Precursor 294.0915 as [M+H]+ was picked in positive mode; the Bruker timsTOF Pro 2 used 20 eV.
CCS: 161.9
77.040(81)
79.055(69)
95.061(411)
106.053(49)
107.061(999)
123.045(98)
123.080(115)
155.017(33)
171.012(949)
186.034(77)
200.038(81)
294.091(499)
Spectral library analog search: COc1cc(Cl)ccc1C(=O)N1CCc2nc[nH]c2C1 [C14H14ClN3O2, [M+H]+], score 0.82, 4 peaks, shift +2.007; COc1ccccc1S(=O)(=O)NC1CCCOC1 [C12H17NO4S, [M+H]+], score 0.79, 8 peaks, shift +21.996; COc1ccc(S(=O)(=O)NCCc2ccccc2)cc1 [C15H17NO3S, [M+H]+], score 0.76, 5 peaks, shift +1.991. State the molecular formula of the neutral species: C13H15N3O3S. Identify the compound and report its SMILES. COc1ccccc1S(=O)(=O)N1CC(c2cc[nH]n2)C1.
